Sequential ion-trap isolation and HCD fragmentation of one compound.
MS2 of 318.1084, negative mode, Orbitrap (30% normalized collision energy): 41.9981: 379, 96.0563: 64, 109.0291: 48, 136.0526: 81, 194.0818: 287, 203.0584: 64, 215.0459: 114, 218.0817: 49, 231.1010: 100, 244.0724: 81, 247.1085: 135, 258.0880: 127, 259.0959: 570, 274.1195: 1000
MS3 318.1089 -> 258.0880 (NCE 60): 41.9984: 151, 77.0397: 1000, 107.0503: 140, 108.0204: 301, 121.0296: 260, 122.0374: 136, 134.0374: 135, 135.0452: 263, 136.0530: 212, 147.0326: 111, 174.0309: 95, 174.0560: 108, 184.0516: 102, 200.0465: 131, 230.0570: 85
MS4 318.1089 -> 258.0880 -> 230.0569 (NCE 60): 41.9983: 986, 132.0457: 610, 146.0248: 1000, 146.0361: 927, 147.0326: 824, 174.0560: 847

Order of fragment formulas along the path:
C15H16N3O5- -(C2H4O2)-> C13H12N3O3- -(C2H4)-> C11H8N3O3-
1. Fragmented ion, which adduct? [M-H]-
2. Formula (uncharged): C15H17N3O5
3. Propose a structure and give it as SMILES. COc1cc(C(=O)Nc2cnn(CC(=O)O)c2)cc(OC)c1C
